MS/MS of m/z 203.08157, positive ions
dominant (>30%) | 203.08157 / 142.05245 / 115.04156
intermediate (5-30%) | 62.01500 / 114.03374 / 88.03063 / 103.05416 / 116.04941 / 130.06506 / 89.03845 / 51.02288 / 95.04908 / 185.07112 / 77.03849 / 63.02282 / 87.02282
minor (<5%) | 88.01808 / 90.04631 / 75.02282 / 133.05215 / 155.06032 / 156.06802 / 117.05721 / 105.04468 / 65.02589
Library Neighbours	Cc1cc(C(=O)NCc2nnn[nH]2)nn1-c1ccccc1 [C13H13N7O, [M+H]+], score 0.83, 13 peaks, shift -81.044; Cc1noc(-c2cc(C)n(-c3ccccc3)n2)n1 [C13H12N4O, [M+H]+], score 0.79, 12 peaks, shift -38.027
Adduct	[M+H]+
Formula	C11H10N2O2
Groups	carboxylic acid, benzene ring, pyrazole
Smiles	Cc1cc(C(=O)O)nn1-c1ccccc1
Instrument	Orbitrap ID-X, MSn scans merged into one pseudo-MS2
Collision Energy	stepped or merged NCE 20/40/60
